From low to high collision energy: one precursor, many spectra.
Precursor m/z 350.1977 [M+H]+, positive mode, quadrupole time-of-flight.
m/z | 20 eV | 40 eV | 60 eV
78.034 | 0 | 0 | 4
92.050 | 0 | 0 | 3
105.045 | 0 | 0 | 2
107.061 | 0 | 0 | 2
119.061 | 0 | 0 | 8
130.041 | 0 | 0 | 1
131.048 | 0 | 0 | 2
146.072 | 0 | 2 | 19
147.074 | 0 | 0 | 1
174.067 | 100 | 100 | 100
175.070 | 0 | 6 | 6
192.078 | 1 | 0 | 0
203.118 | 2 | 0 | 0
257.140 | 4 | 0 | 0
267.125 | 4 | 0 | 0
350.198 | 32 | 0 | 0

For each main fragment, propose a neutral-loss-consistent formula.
174.067 C9H8N3O+; 146.072 C8H8N3+
Anyone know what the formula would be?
C20H23N5O
Tentative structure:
c1cccc(NC2CCCN(C(=O)c3cnn4c(C)cc(C)nc34)C2)c1
